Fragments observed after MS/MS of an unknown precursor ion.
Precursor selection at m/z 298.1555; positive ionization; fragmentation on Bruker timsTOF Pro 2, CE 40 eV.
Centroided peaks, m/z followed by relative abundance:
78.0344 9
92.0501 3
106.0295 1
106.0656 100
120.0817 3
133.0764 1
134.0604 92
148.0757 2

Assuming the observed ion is [M+H]+, M is 298.1555 - 1.0073 = 297.1482 Da.
formula_candidates=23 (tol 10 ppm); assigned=C17H19N3O2; error=+1.7 ppm; rdbe=10
MS2 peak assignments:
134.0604 C8H8NO+, loss of C9H12N2O
106.0656 C7H8N+, loss of C10H12N2O2
78.0344 C5H4N+, loss of C12H16N2O2
Spectrum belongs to 3-(pyridin-2-yl)-N-[(2R,3S)-2-(pyridin-3-yl)oxolan-3-yl]propanamide (C17H19N3O2); structure given as n1ccccc1CCC(=O)NC1CCOC1c1cccnc1.
Note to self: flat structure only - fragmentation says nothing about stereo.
